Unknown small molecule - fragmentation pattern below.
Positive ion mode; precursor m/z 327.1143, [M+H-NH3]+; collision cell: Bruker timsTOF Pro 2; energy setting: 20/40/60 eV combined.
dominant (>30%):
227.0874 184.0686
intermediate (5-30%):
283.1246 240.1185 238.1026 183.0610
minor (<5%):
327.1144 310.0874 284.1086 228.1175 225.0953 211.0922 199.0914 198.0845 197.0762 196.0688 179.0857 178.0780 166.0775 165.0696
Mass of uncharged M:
343.1332
Precursor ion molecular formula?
C18H16FN2O3+
Exercise: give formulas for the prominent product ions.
227.0874 C15H12FO+; 184.0686 C13H9F+; 183.0610 C13H8F+
Composition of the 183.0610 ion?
C13H8F+
Loss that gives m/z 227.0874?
C3H4N2O2
Proposed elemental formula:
C18H18FN3O3
Count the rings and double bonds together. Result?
11
Please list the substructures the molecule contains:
amide, benzene ring, aryl fluoride
Can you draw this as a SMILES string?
Cc1ccc(-c2ccc(C(=O)NC(C(N)=O)C(N)=O)c(F)c2)cc1C
